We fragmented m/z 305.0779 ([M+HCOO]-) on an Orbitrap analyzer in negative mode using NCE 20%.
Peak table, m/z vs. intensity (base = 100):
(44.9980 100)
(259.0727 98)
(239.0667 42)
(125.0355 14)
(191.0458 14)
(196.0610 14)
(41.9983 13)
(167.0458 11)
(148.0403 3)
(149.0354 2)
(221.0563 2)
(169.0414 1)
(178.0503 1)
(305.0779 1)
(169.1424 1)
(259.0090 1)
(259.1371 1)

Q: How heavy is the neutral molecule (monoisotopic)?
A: 260.0808
Q: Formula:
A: C10H13FN2O5
Q: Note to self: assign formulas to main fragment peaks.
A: 259.0727 C10H12FN2O5-, 239.0667 C10H11N2O5-, 196.0610 C9H10NO4-, 191.0458 C9H7N2O3-, 167.0458 C7H7N2O3-, 125.0355 C5H5N2O2-, 41.9983 CNO-
Q: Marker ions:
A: 41.9983 = cyanate
Q: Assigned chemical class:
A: Pyrimidine 2-deoxyribonucleosides
Q: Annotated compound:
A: Clevudine
Q: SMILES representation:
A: Cc1cn(C2OC(CO)C(O)C2F)c(=O)[nH]c1=O
